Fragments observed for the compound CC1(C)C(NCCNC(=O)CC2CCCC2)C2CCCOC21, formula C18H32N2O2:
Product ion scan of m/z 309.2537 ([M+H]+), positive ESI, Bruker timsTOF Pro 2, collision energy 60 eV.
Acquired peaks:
67.0541[4] [C5H7+] 69.0699[11] [C5H9+] 77.0384[22] [C6H5+] 79.0543[11] [C6H7+] 83.0855[38] [C6H11+] 86.0601[21] [C4H8NO+] 91.0545[13] [C7H7+] 93.0702[16] [C7H9+] 95.0859[6] [C7H11+] 97.0651[18] [C6H9O+] 105.0697[3] [C8H9+] 154.1231[100] [C9H16NO+]
